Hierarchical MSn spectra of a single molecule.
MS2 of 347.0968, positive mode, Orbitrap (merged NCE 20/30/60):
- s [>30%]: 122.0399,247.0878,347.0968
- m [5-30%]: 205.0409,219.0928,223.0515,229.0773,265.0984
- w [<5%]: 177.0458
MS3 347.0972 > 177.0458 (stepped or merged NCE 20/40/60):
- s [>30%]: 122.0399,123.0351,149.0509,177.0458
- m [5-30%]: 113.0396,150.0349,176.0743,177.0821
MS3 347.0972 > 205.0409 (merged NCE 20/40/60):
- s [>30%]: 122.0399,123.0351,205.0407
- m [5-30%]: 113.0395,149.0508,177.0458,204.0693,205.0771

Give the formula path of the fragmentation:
C16H16FN4O2S+ -(C7H10N2OS)-> C9H6FN2O+
C16H16FN4O2S+ -(C6H10N2S)-> C10H6FN2O2+
Adduct	[M+H]+
Formula	C16H15FN4O2S
Smiles	CCCOc1cn(-c2ccc(F)cc2)nc1C(=O)Nc1nccs1
